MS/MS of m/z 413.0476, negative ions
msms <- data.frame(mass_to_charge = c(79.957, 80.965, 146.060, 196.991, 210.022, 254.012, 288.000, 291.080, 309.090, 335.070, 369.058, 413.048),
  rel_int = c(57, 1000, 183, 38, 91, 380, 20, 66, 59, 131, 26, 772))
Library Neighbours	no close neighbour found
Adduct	[M-H]-
Candidate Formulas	C17H16F6OS2 (+0.5 ppm), C16H18N2O7S2 (-1.6 ppm), C22H16F2O2S2 (-2.7 ppm), C9H16Cl2F4N8S (+4.1 ppm); 140 CHNOPSFCl formulas within 5 ppm
Formula	C16H18N2O7S2
Fragments	335.070 C15H15N2O5S-; 309.090 C14H17N2O4S-; 291.080 C14H15N2O3S-; 254.012 C10H8NO5S-; 210.022 C9H8NO3S-; 146.060 C9H8NO-; 80.965 HO3S-; 79.957 O3S-
Class	Carboxylic acids and derivatives / Amino acids, peptides, and analogues
Smiles	CC1(C)SC2C(NC(=O)C(c3ccccc3)S(=O)(=O)O)C(=O)N2C1C(=O)O
Name	Sulbenicillin
Instrument	Orbitrap ID-X
Collision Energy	NCE 20
